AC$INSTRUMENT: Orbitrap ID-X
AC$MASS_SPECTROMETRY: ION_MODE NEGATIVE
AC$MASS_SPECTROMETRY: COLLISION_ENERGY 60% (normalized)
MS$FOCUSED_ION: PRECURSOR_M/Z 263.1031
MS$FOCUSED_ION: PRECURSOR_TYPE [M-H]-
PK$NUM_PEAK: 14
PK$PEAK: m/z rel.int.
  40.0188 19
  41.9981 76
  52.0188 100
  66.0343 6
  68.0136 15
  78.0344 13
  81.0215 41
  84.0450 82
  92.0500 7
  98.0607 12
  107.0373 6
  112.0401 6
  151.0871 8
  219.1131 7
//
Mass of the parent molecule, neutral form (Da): 264.1110
Parent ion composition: C13H15N2O4-
Product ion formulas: 98.0607 C5H8NO-; 84.0450 C4H6NO-; 81.0215 C4H3NO-; 78.0344 C5H4N-; 68.0136 C3H2NO-; 52.0188 C3H2N-; 41.9981 CNO-; 40.0188 C2H2N-
Indicative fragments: 41.9981 = cyanate
Best-fit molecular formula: C13H16N2O4
What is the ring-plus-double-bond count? 7
What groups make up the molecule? carboxylic acid; amide; piperidine
Putative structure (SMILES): O=C(O)c1ncoc1C1CCCN(C(=O)C2CC2)C1
